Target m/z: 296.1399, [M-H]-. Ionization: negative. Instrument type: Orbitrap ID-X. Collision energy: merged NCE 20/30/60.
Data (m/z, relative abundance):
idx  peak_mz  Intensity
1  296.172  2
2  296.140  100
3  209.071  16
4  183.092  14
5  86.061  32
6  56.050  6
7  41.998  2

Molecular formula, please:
C17H19N3O2
Translate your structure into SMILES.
Cc1ccc(-c2cccnc2)cc1NC(=O)N1CCOCC1
